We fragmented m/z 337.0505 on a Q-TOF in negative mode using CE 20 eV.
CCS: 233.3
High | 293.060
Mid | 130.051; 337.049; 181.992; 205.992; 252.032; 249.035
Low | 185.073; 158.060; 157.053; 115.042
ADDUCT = [M-H]-
FORMULA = C14H14N2O6S
SMILES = O=C(O)C1CN(S(=O)(=O)c2ccccc2-c2ccno2)CCO1
